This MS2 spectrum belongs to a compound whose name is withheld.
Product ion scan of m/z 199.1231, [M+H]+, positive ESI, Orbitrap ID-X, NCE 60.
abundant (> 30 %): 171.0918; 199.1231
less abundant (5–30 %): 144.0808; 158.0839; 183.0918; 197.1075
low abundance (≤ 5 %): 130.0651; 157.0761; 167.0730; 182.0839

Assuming [M+H]+, what neutral mass results? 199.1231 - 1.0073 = 198.1158 Da.
Of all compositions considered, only C13H14N2 agrees within 5 ppm (error +0.6 ppm, RDBE 8).
Breaking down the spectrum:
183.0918 C12H11N2+, loss of CH4
171.0918 C11H11N2+, loss of ethylene (C2H4)
158.0839 C10H10N2+, loss of C3H5
157.0761 C10H9N2+, loss of C3H6
Which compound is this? Tacrine, C13H14N2, SMILES Nc1c2c(nc3ccccc13)CCCC2.
Classification: Organoheterocyclic compounds > Quinolines and derivatives > Benzoquinolines
